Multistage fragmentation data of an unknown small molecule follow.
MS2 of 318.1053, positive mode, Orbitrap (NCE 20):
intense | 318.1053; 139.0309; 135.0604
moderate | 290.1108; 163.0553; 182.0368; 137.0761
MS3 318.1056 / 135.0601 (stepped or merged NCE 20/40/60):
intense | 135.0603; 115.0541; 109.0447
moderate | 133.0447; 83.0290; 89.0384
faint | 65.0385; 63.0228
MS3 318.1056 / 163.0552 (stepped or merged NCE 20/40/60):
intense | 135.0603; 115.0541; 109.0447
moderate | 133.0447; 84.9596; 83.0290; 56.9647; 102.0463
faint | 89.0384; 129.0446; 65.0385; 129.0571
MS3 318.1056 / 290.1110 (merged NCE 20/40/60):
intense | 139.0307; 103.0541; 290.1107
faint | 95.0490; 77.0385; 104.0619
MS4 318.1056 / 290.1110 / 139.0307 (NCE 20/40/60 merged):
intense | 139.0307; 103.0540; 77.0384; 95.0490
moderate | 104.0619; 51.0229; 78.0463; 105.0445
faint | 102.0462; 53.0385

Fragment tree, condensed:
C18H18ClFNO+, minus C9H10ClNO gives C9H8F+
C18H18ClFNO+, minus C8H10ClN gives C10H8FO+
C18H18ClFNO+, minus CO gives C17H18ClFN+, minus C9H10FN gives C8H8Cl+
{"adduct": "[M+H]+", "formula": "C18H17ClFNO", "smiles": "O=C(NCCc1ccc(Cl)cc1)C1(c2ccc(F)cc2)CC1"}
